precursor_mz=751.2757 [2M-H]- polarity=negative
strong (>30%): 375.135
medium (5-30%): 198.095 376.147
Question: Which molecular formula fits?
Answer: C22H20N2O4
Question: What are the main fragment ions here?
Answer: 375.135 C22H19N2O4-
Question: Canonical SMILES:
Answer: O=C(O)C1CCN(C(=O)c2ccccc2-c2ncc(-c3ccccc3)o2)CC1
Question: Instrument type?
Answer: Bruker timsTOF Pro 2
Question: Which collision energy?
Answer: 20/40/60 eV combined
Question: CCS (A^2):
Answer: 250.0
